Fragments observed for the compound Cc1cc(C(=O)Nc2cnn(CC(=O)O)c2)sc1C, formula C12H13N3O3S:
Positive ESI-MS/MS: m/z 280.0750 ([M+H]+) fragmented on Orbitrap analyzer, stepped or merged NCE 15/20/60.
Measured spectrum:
Dominant (30-100%) | 139.021 280.075 234.070
Intermediate (5-30%) | 67.054 113.042
Minor (0-5%) | 111.026
